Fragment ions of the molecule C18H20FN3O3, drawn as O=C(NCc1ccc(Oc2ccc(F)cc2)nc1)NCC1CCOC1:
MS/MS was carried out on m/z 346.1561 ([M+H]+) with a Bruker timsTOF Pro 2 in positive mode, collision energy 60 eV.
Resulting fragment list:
|| mass || Abund || Ion ||
|| 245.072 || 100 || C13H10FN2O2+ ||
|| 203.074 || 74 || C12H10FNO+ ||
|| 202.067 || 50 || C12H9FNO+ ||
|| 174.071 || 51 || C11H9FN+ ||
|| 154.065 || 28 || C11H8N+ ||
|| 133.040 || 91 ||  ||
|| 122.041 || 71 ||  ||
|| 106.029 || 30 || C6H4NO+ ||
|| 105.045 || 64 || C6H5N2+ ||
|| 96.037 || 28 || C6H5F+ ||
|| 95.029 || 51 || C6H4F+ ||
|| 78.034 || 45 || C5H4N+ ||
Collision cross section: 180.7
